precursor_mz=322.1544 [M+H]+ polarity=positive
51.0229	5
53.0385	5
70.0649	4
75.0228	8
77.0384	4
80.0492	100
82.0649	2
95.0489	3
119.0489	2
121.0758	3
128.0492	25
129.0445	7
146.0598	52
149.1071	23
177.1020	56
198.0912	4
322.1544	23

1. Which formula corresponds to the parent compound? C19H19N3O2
2. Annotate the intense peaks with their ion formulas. 177.1020 C10H13N2O+; 149.1071 C9H13N2+; 146.0598 C9H8NO+; 128.0492 C9H6N+; 80.0492 C5H6N+
3. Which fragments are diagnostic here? 77.0384 = phenyl, 70.0649 = pyrrolinium (proline/pyrrolidine immonium)
4. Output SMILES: O=C(Cn1cccc1)N1CCC(Oc2ccc3ccccc3n2)C1
5. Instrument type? Orbitrap ID-X, MSn scans merged into one pseudo-MS2
6. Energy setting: merged NCE 20/30/40/60
